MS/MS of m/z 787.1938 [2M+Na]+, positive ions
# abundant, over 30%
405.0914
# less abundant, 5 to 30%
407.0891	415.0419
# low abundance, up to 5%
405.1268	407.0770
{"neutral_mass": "382.1021", "formula": "C17H22N2O4S2", "instrument": "Bruker timsTOF Pro 2", "collision_energy": "40 eV", "ccs": "255.5"}
